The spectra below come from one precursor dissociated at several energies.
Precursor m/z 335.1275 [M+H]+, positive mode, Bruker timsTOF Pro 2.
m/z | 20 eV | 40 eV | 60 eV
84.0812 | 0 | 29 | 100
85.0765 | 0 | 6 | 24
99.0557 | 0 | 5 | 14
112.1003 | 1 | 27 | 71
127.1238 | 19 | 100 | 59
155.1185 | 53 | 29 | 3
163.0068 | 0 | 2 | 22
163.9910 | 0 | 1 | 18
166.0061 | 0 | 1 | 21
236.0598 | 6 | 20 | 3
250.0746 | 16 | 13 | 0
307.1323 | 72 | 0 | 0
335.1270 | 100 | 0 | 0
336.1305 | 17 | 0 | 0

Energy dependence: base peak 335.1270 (C16H20ClN4O2+) at low CE -> 84.0812 (C5H10N+) at high CE.
Empirical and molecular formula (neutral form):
C16H19ClN4O2
Identify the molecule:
6-chloro-2-{[3-oxo-4-(propan-2-yl)piperazin-1-yl]methyl}-3,4-dihydroquinazolin-4-one
Top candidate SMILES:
CC(C)N1CCN(Cc2nc3ccc(Cl)cc3c(=O)[nH]2)CC1=O
